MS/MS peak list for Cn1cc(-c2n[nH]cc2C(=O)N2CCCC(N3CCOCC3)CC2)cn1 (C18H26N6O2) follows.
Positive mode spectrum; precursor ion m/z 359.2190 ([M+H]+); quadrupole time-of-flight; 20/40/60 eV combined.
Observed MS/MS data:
**s, above 30% of base peak** 98.0971 [C6H12N+],175.0619 [C8H7N4O+],359.2196 [C18H27N6O2+]
**m, 5-30%** 120.0562 [C6H6N3+],134.0355 [C6H4N3O+],148.0510 [C7H6N3O+],272.1506 [C14H18N5O+]
**w, below 5%** 119.0605 [C7H7N2+],132.0561 [C7H6N3+],160.0386
